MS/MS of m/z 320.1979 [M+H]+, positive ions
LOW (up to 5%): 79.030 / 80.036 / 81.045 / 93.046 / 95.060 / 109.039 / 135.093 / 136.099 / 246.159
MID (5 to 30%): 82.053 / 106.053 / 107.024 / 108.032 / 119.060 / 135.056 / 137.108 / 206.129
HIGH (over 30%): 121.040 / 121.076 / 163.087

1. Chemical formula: C17H25N3O3
2. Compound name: N-[(1R,3R)-3-hydroxy-7-oxaspiro[3.5]nonan-1-yl]-5H,6H,7H,8H,9H-imidazo[1,2-a]azepine-3-carboxamide
3. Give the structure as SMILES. C12(CCOCC1)C(O)CC2NC(=O)c1cnc2n1CCCCC2
4. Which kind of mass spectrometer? Bruker timsTOF Pro 2
5. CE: 60 eV
6. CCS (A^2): 183.6
